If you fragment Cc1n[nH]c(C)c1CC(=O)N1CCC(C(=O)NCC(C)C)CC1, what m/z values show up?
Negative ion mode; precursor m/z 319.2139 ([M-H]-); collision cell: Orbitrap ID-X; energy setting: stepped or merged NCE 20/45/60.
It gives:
41.9981, 0.16 / 107.0609, 0.05
115.0759, 0.26 / 125.0713, 0.06
135.0564, 0.19 / 152.0827, 0.08
159.0663, 0.50 / 176.0822, 0.08
181.1339, 0.06 / 183.1497, 0.42
220.1445, 0.03 / 319.2141, 1.00
